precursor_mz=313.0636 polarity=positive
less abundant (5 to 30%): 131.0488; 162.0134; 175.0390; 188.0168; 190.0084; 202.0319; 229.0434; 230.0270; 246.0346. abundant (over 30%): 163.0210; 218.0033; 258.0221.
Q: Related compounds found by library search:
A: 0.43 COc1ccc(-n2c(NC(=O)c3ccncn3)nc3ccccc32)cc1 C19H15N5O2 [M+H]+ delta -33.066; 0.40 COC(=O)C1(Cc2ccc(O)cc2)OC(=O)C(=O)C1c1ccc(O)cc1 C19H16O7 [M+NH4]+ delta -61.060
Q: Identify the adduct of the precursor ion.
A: [M+H]+
Q: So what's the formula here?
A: C16H12N2O3S
Q: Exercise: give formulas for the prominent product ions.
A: 258.0221 C13H8NO3S+, 230.0270 C12H8NO2S+, 131.0488 C9H7O+
Q: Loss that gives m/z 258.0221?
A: C3H5N
Q: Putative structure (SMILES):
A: CCOc1ccc2cc(-c3csc(CC#N)n3)c(=O)oc2c1
Q: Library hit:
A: [4-(7-ethoxy-2-oxo-2H-chromen-3-yl)-1,3-thiazol-2-yl]acetonitrile
Q: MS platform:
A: Orbitrap ID-X
Q: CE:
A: 60% (normalized)
